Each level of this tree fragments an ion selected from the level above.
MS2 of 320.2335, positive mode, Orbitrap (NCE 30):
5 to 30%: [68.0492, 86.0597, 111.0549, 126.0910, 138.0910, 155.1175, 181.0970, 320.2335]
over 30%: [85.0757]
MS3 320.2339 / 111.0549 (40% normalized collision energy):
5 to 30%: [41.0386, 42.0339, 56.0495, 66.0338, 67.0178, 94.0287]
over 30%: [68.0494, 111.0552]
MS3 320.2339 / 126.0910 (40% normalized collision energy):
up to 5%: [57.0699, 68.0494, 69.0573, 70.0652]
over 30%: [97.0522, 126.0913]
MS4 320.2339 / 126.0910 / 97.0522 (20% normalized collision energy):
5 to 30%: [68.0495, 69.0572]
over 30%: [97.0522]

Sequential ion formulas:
C18H30N3O2+, minus C13H23NO gives C5H7N2O+
C18H30N3O2+, minus C11H18N2O gives C7H12NO+, minus C2H5 gives C5H7NO+
adduct: [M+H]+
formula: C18H29N3O2
smiles: CCCc1nc(C)c(CNC(=O)NC2CC2C2CCCCC2)o1
